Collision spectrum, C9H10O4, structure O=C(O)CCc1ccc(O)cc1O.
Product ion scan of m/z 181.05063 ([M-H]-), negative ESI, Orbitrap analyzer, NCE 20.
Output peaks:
mz,intensity
71.01317,3
109.02895,11
121.02896,7
137.06014,100
163.03940,16
181.04993,60
